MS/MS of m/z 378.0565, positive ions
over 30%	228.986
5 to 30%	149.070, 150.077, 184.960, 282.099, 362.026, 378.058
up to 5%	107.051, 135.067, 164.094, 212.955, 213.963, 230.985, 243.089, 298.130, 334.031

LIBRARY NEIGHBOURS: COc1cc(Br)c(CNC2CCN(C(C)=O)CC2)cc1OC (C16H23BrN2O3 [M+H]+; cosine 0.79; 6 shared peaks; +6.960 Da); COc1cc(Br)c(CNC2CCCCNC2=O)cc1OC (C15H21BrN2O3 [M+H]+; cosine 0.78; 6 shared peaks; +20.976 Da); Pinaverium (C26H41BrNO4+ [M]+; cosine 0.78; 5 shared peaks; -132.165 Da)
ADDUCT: [M+H]+
NEUTRAL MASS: 377.0487
FORMULA: C15H16BrN5O2
FRAGMENTS: 362.026 C14H13BrN5O2+; 282.099 C14H12N5O2+; 228.986 C9H10BrO2+; 184.960 C7H6BrO+; 150.077 C6H8N5+
GROUPS: methoxy, benzene ring, aryl bromide
SMILES: COc1cc(Br)c(CNc2ccc3nc(C)nn3n2)cc1OC
INSTRUMENT: Bruker timsTOF Pro 2
COLLISION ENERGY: 40 eV
CCS: 184.8
